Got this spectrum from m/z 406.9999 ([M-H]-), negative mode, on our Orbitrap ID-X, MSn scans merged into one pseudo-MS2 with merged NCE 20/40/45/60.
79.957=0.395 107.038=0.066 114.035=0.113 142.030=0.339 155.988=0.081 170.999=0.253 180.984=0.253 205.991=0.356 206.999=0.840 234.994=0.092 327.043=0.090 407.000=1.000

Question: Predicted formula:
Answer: C16H12N2O7S2
Question: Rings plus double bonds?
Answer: 12
Question: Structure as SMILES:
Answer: O=S(=O)(O)c1ccc(N=Nc2c(O)ccc3cc(S(=O)(=O)O)ccc23)cc1
Question: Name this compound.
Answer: Food Yellow 3 free acid
